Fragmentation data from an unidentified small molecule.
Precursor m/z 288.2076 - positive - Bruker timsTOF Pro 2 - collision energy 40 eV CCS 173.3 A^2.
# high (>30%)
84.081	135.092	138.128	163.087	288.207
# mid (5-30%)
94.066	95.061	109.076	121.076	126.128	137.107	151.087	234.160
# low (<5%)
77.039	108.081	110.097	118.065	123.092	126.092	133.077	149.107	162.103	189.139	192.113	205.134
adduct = [M+H]+
formula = C17H25N3O
smiles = Cc1ncc2n1CC(C(=O)N(CC1CC1)CC1CC1)CC2
